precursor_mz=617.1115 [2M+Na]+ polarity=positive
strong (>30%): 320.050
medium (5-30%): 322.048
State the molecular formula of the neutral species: C12H15N3O2S2. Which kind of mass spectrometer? Bruker timsTOF Pro 2. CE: 20 eV. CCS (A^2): 233.4.
